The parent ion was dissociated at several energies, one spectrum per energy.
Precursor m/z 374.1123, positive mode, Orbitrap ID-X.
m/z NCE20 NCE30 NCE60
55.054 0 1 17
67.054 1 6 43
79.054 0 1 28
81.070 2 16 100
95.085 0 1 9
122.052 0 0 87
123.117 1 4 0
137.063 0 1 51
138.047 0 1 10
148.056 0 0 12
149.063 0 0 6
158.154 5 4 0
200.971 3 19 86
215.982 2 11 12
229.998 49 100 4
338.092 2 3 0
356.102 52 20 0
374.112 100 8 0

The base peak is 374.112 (C17H26BrFNO2+) when the collision energy is low and 81.070 (C6H9+) when it is high.
ADDUCT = [M+H]+
FORMULA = C17H25BrFNO2
SMILES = OCC(CNCC(O)c1ccc(F)c(Br)c1)CC1CCCC1
